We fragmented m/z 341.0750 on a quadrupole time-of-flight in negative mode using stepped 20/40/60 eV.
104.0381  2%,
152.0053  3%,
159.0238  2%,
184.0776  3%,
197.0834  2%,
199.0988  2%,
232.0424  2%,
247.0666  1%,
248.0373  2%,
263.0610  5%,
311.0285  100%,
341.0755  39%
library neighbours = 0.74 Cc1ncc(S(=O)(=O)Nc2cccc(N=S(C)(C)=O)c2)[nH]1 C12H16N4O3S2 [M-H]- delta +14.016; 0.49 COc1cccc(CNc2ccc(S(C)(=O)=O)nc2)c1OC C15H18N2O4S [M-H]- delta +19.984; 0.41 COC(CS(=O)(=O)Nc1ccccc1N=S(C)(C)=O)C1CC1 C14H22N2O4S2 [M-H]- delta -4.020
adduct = [M-H]-
neutral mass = 342.0820
candidate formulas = C14H24Cl2O3S (-0.1 ppm), C13H18N4O3S2 (+0.7 ppm), C12H22O7S2 (+4.6 ppm), C23H12F2O (-9.8 ppm); 105 CHNOPSFCl formulas within 10 ppm
formula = C13H18N4O3S2
fragments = 311.0285 C11H11N4O3S2-
smiles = Cc1nc(S(=O)(=O)Nc2cccc(N=S(C)(C)=O)c2)cn1C
